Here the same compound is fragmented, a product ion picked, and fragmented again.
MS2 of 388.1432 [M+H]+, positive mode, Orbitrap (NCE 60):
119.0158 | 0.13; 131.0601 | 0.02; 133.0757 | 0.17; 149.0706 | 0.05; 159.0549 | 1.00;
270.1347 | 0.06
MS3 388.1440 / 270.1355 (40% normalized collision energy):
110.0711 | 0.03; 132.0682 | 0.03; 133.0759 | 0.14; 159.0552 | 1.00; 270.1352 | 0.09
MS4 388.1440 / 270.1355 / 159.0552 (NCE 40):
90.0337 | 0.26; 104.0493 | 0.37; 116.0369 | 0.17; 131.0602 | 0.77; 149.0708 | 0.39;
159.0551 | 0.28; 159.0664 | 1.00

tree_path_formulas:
C18H22N5O3S+, minus C4H6O2S gives C14H16N5O+, minus C5H9N3 gives C9H7N2O+
Formula	C18H21N5O3S
Smiles	Cc1nn(C2CCS(=O)(=O)C2)c(C)c1NC(=O)c1ccc2c(c1)ncn2C
